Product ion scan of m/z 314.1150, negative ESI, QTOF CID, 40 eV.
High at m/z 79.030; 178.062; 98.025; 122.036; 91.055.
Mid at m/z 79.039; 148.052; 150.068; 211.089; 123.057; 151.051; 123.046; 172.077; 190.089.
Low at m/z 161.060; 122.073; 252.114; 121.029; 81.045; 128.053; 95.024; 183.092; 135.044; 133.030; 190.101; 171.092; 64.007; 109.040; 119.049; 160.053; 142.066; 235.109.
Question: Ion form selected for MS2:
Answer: [M-H]-
Question: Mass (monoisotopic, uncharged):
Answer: 315.1219
Question: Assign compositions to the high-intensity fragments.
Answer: 178.062 C8H8N3O2-, 122.036 C5H4N3O-, 98.025 C4H4NO2-, 91.055 C7H7-, 79.030 C4H3N2-
Question: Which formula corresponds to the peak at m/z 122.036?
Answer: C5H4N3O-
Question: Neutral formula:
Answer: C16H17N3O4
Question: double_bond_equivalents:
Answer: 10
Question: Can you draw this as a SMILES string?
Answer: CC(NC(=O)c1cnc(C(=O)O)cn1)C(O)Cc1ccccc1
